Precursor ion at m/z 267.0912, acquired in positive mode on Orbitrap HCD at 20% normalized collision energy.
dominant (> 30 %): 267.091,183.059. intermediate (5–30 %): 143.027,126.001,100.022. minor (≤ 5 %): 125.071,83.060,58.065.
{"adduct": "[M+H]+", "formula": "C11H14N4O2S", "smiles": "Cc1nc(C(C)(C)NC(=O)c2scnc2C)no1"}
